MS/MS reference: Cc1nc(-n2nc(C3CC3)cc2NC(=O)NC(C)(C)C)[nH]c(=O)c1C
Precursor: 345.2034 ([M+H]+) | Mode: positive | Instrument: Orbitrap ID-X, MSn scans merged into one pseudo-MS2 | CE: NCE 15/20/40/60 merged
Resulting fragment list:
- Tall [above 30% of base peak]: 272.1145; 123.0553
- Medium [5-30%]: 150.0662; 69.0083; 124.0869; 246.1351; 68.0494
- Short [below 5%]: 55.0542; 55.0290
